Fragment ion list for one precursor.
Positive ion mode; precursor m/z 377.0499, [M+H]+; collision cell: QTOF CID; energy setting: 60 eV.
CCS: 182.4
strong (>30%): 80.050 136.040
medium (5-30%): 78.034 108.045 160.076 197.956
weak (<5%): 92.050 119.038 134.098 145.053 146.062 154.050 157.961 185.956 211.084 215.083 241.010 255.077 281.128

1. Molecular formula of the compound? C17H17BrN2O3
2. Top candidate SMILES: CC1(C)CN(C(=O)c2coc(C3CC3)n2)c2ccc(Br)cc2O1
